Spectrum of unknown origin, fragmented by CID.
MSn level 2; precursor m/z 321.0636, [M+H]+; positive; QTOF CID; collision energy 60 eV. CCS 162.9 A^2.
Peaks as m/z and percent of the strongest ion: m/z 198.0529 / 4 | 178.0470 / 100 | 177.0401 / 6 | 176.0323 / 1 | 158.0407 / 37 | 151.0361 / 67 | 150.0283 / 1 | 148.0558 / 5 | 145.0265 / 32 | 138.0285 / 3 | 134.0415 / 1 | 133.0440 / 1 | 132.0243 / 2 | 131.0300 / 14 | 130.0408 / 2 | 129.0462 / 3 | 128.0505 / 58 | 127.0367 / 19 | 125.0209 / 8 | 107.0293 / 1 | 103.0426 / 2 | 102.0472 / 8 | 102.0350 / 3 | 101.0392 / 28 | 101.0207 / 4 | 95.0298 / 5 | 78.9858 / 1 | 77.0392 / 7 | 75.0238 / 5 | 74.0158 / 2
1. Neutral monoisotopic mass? 320.0555
2. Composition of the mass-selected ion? C11H12F3N4O2S+
3. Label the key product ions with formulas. 145.0265 C7H4F3+
4. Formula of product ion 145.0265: C7H4F3+
5. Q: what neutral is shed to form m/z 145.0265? C4H8N4O2S
6. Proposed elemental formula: C11H11F3N4O2S
7. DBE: 7
8. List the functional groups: sulfonamide, benzene ring, trifluoromethyl
9. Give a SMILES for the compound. CS(=O)(=O)NCc1cn(-c2ccccc2C(F)(F)F)nn1
